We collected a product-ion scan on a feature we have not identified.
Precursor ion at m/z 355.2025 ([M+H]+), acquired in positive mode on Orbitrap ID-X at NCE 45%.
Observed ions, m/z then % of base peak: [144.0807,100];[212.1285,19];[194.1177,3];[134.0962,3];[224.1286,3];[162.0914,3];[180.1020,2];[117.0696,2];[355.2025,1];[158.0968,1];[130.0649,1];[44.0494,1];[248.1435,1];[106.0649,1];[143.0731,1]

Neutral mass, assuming [M+H]+: 355.2025 - 1.0073 = 354.1952 Da.
Even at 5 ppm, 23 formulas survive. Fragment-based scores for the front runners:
C14H26N8OS +0.6 ppm, 100%
C18H27FN2O4 -0.7 ppm, 100%
C21H26N2O3 +2.5 ppm, 100%
Equal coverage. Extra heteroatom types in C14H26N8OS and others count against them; C21H26N2O3 stands (+2.5 ppm, RDBE 10).
Peak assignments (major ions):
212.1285 C11H18NO3+, loss of C10H9N
194.1177 C11H16NO2+, loss of C10H11NO
144.0807 C10H10N+, loss of C11H17NO3
134.0962 C9H12N+, loss of C12H15NO3
Based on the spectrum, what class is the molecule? Yohimbine alkaloids
Organism(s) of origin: Catharanthus roseus, Rauvolfia serpentina, Uncaria callophylla and others
So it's COC(=O)C1C(O)CCC2CN3CCc4c([nH]c5ccccc45)C3CC21, which fits C21H26N2O3.
